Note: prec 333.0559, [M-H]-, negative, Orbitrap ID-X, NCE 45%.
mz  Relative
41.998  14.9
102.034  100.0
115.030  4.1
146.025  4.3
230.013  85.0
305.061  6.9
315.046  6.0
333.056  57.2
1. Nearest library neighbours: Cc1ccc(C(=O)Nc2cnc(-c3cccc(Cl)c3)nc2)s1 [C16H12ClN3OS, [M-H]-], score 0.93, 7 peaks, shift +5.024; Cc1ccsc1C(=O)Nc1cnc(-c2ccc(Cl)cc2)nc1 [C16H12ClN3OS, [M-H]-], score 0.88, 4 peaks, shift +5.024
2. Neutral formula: C18H11ClN4O
3. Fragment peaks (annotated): 305.061 C17H10ClN4-, 230.013 C11H5ClN3O-, 115.030 C7H3N2-, 102.034 C7H4N-, 41.998 CNO-
4. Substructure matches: amide; nitrile; benzene ring; pyrimidine; aryl chloride
5. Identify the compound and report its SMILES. N#Cc1ccc(C(=O)Nc2cnc(-c3cccc(Cl)c3)nc2)cc1
